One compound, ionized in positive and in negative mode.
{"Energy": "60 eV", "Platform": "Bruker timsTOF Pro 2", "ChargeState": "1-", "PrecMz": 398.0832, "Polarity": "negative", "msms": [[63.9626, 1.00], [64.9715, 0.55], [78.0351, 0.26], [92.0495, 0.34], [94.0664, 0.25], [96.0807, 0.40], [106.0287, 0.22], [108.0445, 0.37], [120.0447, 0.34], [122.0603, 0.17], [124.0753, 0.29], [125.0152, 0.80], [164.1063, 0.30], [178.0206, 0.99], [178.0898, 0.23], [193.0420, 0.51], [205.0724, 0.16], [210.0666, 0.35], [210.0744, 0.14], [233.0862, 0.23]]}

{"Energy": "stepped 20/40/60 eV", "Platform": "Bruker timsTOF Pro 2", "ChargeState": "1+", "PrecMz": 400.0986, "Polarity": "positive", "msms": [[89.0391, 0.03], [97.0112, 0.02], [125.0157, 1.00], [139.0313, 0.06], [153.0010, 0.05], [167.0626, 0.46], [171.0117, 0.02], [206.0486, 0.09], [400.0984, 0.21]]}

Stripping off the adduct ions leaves 399.0905 from 398.0832 as [M-H]-; 399.0913 from 400.0986 as [M+H]+.
Neutral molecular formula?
C18H22ClNO5S
Which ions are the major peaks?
from the [M-H]- precursor, 193.0420 C11H10ClO-; 178.0206 C5H8NO4S-; 125.0152 C7H6Cl-; 64.9715 HO2S-; 63.9626 O2S-
Enter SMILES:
CC(C)(Cc1cccc(Cl)c1)C(=O)N1CC2(C1)C(C(=O)O)CCS2(=O)=O
What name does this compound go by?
2-[3-(3-chlorophenyl)-2,2-dimethylpropanoyl]-5,5-dioxo-5lambda6-thia-2-azaspiro[3.4]octane-8-carboxylic acid
